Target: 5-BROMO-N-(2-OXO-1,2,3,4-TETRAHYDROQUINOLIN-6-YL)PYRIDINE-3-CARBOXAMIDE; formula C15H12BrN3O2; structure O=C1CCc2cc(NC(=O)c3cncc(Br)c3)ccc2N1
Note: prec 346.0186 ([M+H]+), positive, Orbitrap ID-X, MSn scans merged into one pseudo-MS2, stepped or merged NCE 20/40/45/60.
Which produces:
(76.0181, 33) = C5H2N+|(77.0259, 4) = C5H3N+|(79.0415, 18) = C5H5N+|(96.0442, 7)|(118.0650, 5) = C8H8N+|(128.9334, 6)|(133.0760, 6) = C8H9N2+|(134.0837, 6) = C8H10N2+|(155.9442, 43) = C5H3BrN+|(157.9599, 31) = C5H5BrN+|(162.0787, 23) = C9H10N2O+|(173.9549, 10)|(183.9392, 27) = C6H3BrNO+|(304.0082, 6) = C13H11BrN3O+|(328.0075, 8) = C15H11BrN3O+|(346.0184, 100) = C15H13BrN3O2+
